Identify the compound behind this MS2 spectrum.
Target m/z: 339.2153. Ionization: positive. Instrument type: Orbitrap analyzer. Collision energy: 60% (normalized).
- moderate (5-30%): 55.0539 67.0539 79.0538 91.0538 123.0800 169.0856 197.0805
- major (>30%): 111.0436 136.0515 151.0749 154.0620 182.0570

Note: [M+H]+ assumed; M = 339.2153 - 1.0073 = 338.2080 Da.
Within 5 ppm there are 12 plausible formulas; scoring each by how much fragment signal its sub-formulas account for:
C12H27FN6O4 +0.7 ppm, 54%
C17H32F2O2S -3.2 ppm, 55%
C19H30O5 -3.8 ppm, 100%
C15H26N6O3 +4.1 ppm, 87%
Record: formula C19H30O5; mass accuracy -3.8 ppm; RDBE 5; chosen by fragment support.
Interpretation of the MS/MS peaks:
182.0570 C9H10O4+, loss of C10H21O
154.0620 C8H10O3+, loss of C11H21O2
151.0749 C9H11O2+, loss of C10H20O3
136.0515 C8H8O2+, loss of C11H23O3
111.0436 C6H7O2+, loss of C13H24O3
Candidate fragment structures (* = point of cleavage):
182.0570 *C1=C(C)C(=O)C(OC)=C(OC)C1=O
Is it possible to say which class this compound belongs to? Quinone and hydroquinone lipids
This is idebenone (C19H30O5): COC1=C(OC)C(=O)C(CCCCCCCCCCO)=C(C)C1=O
Be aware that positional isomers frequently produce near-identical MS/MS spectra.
